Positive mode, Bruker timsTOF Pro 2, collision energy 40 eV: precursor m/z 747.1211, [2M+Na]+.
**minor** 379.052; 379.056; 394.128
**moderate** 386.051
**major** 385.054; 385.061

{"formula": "C13H13F3N4O3S"}
